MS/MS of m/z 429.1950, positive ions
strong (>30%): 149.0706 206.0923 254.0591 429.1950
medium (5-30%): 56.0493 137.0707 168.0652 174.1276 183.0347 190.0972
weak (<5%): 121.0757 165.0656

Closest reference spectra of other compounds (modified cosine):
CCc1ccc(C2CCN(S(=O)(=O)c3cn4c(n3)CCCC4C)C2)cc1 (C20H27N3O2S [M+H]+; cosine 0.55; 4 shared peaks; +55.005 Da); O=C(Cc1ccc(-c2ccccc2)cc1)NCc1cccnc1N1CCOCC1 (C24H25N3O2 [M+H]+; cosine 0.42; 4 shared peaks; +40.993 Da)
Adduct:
[M+H]+
Identify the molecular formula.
C22H28N4O3S
Fragmentation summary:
254.0591 C10H12N3O3S+, 190.0972 C10H12N3O+, 174.1276 C12H16N+, 56.0493 C3H6N+
Which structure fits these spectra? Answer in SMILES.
Cn1c(C)c(-c2nnc(C)o2)c(S(=O)(=O)N2CCC(Cc3ccccc3)CC2)c1C
MS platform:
Orbitrap ID-X
Energy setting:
NCE 20/45/60 merged
